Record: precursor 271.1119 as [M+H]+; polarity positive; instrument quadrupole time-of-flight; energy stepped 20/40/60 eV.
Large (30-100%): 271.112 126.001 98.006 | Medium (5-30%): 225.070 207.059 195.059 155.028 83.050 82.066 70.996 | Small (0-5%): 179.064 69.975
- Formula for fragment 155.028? C6H7N2OS+
- Provide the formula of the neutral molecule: C12H18N2O3S
- Substructure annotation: amide; alcohol; pyrrolidine
- Canonical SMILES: CCOC1CN(C(=O)c2cc(C)sn2)CC1CO
- Structure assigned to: [4-ethoxy-1-(5-methyl-1,2-thiazole-3-carbonyl)pyrrolidin-3-yl]methanol
